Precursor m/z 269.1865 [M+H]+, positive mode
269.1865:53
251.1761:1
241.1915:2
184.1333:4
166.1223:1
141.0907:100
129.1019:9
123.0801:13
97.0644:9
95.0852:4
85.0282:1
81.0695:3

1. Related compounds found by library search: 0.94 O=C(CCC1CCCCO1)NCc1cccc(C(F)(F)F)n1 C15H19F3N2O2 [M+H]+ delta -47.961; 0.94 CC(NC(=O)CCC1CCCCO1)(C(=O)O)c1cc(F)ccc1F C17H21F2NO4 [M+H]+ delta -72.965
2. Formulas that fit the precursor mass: C7H24N8OS (-0.6 ppm), C14H24N2O3 (+2.0 ppm), C11H25FN2O4 (-2.3 ppm); 4 CHNOPSFCl formulas within 5 ppm
3. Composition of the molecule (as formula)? C14H24N2O3
4. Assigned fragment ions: 184.1333 C10H18NO2+; 141.0907 C8H13O2+; 129.1019 C6H13N2O+; 123.0801 C8H11O+; 97.0644 C6H9O+; 95.0852 C7H11+; 81.0695 C6H9+
5. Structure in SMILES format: CCC1C(=O)NCCN1C(=O)CCC1CCCCO1
6. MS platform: Orbitrap ID-X
7. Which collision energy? NCE 20
